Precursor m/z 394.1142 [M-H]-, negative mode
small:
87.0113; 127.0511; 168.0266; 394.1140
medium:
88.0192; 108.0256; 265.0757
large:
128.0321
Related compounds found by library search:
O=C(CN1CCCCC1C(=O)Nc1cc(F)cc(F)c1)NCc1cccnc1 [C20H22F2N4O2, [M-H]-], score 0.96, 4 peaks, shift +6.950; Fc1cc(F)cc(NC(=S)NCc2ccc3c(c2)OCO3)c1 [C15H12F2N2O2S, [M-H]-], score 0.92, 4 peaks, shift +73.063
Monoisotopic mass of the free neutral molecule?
395.1212
Formula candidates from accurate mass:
C19H20ClF2N3O2 (+0.7 ppm), C13H18N9O4P (-1.2 ppm), C16H26FNO5S2 (-5.5 ppm), C15H23F6NS2 (+9.8 ppm); 143 CHNOPSFCl formulas within 10 ppm
State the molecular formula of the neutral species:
C19H20ClF2N3O2
Interpret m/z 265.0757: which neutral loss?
C6H5F2N
Structure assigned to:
N-[2-(4-chlorophenyl)ethyl]-2-({[(3,5-difluorophenyl)carbamoyl]methyl}(methyl)amino)acetamide
Proposed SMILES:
C(CNC(=O)CN(C)CC(=O)Nc1cc(F)cc(F)c1)c1ccc(Cl)cc1
Instrument:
Bruker timsTOF Pro 2
CE:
stepped 20/40/60 eV
Collision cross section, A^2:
190.5
